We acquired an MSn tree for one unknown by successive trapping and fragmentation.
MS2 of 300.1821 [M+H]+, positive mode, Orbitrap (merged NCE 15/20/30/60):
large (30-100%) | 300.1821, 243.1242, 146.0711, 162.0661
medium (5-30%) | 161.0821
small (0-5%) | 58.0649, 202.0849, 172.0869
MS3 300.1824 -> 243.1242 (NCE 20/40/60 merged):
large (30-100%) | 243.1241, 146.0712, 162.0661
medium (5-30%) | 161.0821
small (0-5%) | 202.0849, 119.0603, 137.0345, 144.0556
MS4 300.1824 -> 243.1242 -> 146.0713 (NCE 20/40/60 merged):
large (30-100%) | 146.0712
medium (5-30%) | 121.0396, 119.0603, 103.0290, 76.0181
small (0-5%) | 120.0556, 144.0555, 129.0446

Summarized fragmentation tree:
C16H22N5O+ -(C3H7N)-> C13H15N4O+ -(C5H7NO)-> C8H8N3+
1. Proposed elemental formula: C16H21N5O
2. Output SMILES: CN1CCN(c2ccc(-c3noc(CC4CC4)n3)cn2)CC1
